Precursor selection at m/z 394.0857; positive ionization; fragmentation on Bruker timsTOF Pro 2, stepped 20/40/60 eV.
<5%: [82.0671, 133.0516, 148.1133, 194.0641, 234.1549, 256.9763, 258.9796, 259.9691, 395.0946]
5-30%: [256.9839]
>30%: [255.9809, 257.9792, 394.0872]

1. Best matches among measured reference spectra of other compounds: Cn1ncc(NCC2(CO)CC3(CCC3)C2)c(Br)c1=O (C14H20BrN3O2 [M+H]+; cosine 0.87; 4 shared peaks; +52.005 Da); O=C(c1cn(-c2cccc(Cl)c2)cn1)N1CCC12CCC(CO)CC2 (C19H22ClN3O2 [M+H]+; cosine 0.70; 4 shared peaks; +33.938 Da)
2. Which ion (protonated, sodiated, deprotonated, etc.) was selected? [M+Na]+
3. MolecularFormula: C17H22ClNO4S
4. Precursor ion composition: C17H22ClNNaO4S+
5. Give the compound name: 2-(4-chloro-2-methoxybenzenesulfonyl)-1-cyclopropyl-7-oxa-2-azaspiro[3.5]nonane
6. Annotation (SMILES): COc1cc(Cl)ccc1S(=O)(=O)N1CC2(CCOCC2)C1C1CC1
